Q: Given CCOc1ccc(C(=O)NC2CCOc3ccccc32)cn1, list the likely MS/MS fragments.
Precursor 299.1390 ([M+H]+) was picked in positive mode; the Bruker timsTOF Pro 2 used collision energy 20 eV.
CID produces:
pic 133.065 / 0.118 C9H9O+;
pic 139.051 / 0.449 C6H7N2O2+;
pic 167.082 / 0.187 C8H11N2O2+;
pic 271.108 / 0.538 C15H15N2O3+;
pic 299.140 / 1.000 C17H19N2O3+
CCS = 178.4
